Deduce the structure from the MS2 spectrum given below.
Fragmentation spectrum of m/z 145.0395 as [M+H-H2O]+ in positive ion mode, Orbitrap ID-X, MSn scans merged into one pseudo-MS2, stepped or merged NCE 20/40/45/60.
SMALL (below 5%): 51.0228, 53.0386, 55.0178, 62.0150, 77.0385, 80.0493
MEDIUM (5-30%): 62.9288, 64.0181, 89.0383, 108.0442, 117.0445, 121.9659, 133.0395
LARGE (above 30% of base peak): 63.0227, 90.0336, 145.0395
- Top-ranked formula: C8H6N2O2
- Which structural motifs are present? carboxylic acid
- Structure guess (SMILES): O=C(O)c1ccc2cccnn12
- Compound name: pyrrolo[1,2-b]pyridazine-7-carboxylic acid
